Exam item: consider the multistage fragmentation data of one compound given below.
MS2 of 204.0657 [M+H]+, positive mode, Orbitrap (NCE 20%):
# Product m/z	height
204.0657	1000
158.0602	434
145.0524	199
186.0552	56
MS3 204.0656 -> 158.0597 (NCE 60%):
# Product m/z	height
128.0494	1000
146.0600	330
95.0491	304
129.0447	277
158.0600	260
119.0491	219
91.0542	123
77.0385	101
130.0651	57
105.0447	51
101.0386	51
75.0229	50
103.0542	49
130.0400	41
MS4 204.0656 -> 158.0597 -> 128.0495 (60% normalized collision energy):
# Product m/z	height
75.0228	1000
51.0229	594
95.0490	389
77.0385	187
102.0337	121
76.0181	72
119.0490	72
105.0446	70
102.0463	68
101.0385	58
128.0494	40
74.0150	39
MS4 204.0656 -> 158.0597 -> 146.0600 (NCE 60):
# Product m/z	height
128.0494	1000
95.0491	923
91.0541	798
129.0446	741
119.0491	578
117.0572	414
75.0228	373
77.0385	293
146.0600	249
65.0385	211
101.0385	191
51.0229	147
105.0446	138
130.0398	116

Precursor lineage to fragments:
C11H10NO3+ -(CH2O2)-> C10H8NO+ -(CH2O)-> C9H6N+
C11H10NO3+ -(CH2O2)-> C10H8NO+ -(C)-> C9H8NO+
Formula	C11H9NO3
Smiles	O=C(O)COc1cccc2cccnc12
